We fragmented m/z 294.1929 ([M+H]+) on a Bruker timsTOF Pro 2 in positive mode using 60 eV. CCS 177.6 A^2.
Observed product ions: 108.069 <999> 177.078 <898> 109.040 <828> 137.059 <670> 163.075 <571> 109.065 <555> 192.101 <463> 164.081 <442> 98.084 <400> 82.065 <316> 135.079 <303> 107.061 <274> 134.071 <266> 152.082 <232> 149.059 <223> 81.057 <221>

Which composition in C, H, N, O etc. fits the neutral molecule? C14H23N5O2. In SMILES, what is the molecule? CCCNC(=O)CN1CCN(c2cncc(OC)n2)CC1. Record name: 2-[4-(6-methoxypyrazin-2-yl)piperazin-1-yl]-N-propylacetamide.
